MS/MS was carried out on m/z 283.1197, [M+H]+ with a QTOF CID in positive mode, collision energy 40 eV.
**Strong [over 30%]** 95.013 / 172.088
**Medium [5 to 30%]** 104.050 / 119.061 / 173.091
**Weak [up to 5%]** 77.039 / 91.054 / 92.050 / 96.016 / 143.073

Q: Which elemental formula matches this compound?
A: C15H14N4O2
Q: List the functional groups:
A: amide, benzene ring, furan
Q: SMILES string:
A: O=C(NCCc1nc(-c2ccccc2)n[nH]1)c1ccco1
